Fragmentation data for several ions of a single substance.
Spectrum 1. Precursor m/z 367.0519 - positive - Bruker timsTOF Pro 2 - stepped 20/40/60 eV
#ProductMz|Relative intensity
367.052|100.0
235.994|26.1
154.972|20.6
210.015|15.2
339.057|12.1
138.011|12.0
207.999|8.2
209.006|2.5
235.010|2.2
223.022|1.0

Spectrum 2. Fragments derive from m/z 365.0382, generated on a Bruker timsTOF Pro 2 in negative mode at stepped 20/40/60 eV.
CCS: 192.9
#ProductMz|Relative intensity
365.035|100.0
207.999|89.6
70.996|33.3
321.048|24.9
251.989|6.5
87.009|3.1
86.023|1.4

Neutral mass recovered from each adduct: 366.0446 from 367.0519 as [M+H]+; 366.0455 from 365.0382 as [M-H]-.
{"formula": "C16H15ClN2O4S", "fragments": "from the [M-H]- precursor, 321.048 C15H14ClN2O2S-, 207.999 C10H7ClNS-, 87.009 C3H3O3-", "smiles": "Cc1nc(-c2cccc(Cl)c2)sc1C(=O)N1CCOC(C(=O)O)C1"}
